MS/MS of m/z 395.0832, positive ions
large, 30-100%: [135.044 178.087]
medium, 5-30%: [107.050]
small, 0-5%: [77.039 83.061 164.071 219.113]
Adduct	[M+H]+
Formula	C18H19ClN2O4S
Fragments	178.087 C10H12NO2+, 135.044 C8H7O2+, 107.050 C7H7O+, 83.061 C4H7N2+
Groups	carboxylic acid, tertiary amine, sulfonamide, benzene ring, piperazine, aryl chloride
Smiles	N1(S(=O)(=O)c2ccc(Cl)cc2)CCN(Cc2ccc(C(=O)O)cc2)CC1
Name	4-{[4-(4-chlorobenzenesulfonyl)piperazin-1-yl]methyl}benzoic acid
Instrument	Bruker timsTOF Pro 2
Collision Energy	40 eV
Ccs	194.4
